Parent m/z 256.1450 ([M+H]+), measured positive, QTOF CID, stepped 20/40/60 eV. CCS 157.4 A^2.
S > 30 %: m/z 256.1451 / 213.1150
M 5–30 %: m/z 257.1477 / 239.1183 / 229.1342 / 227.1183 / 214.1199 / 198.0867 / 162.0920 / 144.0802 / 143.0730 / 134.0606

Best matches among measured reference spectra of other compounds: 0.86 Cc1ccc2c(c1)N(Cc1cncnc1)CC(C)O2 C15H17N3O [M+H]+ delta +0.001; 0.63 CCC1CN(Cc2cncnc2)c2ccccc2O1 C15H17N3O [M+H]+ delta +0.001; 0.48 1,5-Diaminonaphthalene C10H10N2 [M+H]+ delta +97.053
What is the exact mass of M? 255.1372
Identify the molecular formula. C15H17N3O
Neutral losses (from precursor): H3N (ammonia) to 239.1183
Tentative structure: C(c1cncnc1)N1CC(C)Oc2cc(C)ccc21
